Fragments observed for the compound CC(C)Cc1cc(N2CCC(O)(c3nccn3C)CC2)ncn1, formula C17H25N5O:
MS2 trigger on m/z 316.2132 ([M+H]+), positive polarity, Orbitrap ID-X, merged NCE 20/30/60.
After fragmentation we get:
{"ions": [[83.0603,23],[122.0713,3],[135.0792,2],[163.1106,4],[164.1184,20],[191.1055,18],[192.1133,7],[234.1603,100],[298.2030,3],[316.2134,32]]}
